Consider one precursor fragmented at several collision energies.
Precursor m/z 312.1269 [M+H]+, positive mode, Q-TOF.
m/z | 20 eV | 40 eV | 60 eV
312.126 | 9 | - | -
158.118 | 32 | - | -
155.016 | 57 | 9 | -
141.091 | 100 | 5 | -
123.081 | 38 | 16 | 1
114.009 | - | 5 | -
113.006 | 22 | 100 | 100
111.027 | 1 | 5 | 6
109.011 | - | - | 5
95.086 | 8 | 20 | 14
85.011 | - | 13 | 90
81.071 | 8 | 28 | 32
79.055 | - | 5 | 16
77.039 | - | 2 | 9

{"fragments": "158.118 C8H16NO2+, 155.016 C7H7O2S+, 141.091 C8H13O2+, 123.081 C8H11O+, 95.086 C7H11+, 85.011 C4H5S+, 81.071 C6H9+, 79.055 C6H7+", "formula": "C15H21NO4S", "smiles": "CC1CCC(CCC(=O)NC(CC(=O)O)c2cccs2)O1"}
